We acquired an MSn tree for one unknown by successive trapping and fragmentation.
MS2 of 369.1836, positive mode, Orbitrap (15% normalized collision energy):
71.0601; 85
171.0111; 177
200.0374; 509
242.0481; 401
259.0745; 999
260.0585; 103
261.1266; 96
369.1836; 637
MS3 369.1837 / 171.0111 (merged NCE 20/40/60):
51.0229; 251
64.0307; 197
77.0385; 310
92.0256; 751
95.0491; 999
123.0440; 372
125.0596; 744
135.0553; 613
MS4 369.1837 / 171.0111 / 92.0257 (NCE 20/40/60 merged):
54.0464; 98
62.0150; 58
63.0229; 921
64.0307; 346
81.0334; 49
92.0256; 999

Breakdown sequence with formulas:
C18H29N2O4S+, minus C11H22N2O gives C7H7O3S+, minus CH3O2S gives C6H4O+
ADDUCT	[M+H]+
FORMULA	C18H28N2O4S
SMILES	COc1ccc(S(=O)(=O)NCCC(=O)NC2CCCCCCC2)cc1
